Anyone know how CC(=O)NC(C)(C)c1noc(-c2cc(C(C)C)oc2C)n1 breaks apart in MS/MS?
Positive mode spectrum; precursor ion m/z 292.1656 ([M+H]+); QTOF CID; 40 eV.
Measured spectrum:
MZ  Height  ion
79.056  5  C6H7+
81.071  10  C6H9+
96.081  4
109.065  6  C7H9O+
123.069  4
138.092  5
151.076  100
233.129  6  C13H17N2O2+
CCS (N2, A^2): 172.4
